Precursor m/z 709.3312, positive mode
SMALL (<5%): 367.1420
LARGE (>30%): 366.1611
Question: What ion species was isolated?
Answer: [2M+Na]+
Question: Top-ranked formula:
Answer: C19H22FN3O2
Question: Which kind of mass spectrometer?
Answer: Bruker timsTOF Pro 2
Question: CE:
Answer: 20 eV
Question: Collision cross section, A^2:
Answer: 260.3
